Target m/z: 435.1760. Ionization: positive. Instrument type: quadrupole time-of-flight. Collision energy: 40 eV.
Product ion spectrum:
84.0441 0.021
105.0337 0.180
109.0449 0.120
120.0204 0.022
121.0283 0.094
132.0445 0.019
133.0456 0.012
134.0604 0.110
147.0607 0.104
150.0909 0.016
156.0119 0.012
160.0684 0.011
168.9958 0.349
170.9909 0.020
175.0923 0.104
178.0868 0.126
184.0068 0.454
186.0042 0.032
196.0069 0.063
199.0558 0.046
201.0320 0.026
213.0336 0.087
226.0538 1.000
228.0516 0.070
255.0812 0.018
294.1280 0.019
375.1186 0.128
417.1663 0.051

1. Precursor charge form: [M+H]+
2. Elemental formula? C22H27FN2O4S
3. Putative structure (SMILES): CC(C)NS(=O)(=O)c1cccc(C(=O)N2CCC(O)(Cc3ccccc3F)CC2)c1
